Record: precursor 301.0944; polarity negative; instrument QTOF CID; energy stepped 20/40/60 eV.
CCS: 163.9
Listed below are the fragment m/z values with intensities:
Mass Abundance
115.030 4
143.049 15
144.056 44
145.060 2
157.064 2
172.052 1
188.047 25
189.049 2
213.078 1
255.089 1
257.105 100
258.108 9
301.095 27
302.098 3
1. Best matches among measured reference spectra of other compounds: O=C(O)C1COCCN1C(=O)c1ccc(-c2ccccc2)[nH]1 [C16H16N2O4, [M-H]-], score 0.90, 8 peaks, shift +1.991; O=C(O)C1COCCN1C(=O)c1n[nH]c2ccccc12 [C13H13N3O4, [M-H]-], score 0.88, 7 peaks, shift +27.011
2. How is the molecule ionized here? [M-H]-
3. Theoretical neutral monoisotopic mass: 302.1015
4. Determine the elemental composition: C14H14N4O4
5. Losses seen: CO2 (carbon dioxide) to 257.105
6. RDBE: 10
7. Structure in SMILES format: O=C(O)C1COCCN1C(=O)c1cccc(-c2ncn[nH]2)c1
